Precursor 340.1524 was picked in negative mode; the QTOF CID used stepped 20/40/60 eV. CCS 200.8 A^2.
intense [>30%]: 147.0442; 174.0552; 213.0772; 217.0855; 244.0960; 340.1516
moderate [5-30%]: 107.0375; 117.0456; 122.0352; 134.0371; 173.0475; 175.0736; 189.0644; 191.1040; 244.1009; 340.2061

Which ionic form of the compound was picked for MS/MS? [M-H]-. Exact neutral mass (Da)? 341.1600. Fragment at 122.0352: C5H4N3O-. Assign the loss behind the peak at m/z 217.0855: C7H9NO. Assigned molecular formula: C16H19N7O2. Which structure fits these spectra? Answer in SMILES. COc1ccccc1NC(=O)c1c(C)n[nH]c1NCc1cnn(C)n1.
